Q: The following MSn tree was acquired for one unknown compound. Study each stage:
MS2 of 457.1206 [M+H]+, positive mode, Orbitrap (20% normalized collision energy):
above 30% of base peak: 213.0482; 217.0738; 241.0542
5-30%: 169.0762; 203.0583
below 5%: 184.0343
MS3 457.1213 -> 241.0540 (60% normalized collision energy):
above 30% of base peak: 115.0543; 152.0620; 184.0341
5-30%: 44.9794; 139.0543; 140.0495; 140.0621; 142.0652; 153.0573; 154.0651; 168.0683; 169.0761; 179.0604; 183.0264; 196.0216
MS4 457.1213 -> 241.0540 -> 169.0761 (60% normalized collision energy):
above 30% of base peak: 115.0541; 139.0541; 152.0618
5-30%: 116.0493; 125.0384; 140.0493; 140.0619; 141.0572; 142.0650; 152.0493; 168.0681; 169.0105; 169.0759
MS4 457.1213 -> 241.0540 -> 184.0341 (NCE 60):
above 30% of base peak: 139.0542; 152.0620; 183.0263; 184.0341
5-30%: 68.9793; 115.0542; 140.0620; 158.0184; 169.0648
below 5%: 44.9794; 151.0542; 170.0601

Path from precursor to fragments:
C21H22ClN6O2S+ -(C9H13ClN2O2)-> C12H9N4S+
Molecular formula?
C21H21ClN6O2S
Canonical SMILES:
c1ccc(-c2ccc(Cn3c(CCCC)nc(Cl)c3C(=O)OC)s2)c(-c2nn[nH]n2)c1
